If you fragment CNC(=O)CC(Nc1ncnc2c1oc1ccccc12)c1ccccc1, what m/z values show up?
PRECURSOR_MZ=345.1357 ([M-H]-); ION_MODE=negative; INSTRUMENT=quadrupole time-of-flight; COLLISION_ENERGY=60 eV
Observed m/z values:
[118.030, 42]
[142.027, 3]
[157.042, 11]
[184.051, 100] (C10H6N3O-)
